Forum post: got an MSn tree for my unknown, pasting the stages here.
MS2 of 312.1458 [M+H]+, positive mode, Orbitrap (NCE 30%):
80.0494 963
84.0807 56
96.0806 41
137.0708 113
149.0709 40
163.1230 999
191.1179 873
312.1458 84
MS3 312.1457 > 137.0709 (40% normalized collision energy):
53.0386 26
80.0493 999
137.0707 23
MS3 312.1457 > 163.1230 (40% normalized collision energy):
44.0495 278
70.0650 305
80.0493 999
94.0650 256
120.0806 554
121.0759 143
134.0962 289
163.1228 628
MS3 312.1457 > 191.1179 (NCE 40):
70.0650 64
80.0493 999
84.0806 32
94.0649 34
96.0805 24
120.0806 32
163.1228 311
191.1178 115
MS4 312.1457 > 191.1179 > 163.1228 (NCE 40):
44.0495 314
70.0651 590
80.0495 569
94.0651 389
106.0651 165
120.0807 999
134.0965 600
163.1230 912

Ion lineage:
C16H18N5O2+ -(C9H9N3O)-> C7H9N2O+
C16H18N5O2+ -(C6H3N3O2)-> C10H15N2+
C16H18N5O2+ -(C5H3N3O)-> C11H15N2O+ -(CO)-> C10H15N2+
Predicted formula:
C16H17N5O2
Structure, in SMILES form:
N#Cc1nccnc1OC1CCCN(C(=O)Cn2cccc2)C1
